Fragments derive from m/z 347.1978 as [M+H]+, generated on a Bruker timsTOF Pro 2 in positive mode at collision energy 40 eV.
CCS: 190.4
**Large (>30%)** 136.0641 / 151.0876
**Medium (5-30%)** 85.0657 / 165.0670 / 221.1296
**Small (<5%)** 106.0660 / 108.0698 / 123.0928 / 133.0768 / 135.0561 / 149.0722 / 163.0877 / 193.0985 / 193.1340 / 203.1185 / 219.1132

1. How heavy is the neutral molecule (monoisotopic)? 346.1893
2. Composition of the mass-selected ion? C19H27N2O4+
3. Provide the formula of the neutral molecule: C19H26N2O4
4. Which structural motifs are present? amide; lactam; benzene ring
5. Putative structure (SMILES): CN1C(=O)C(C)(C)COc2ccc(NC(=O)CC3CCCCO3)cc21
6. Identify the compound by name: 2-(oxan-2-yl)-N-(3,3,5-trimethyl-4-oxo-2,3,4,5-tetrahydro-1,5-benzoxazepin-7-yl)acetamide
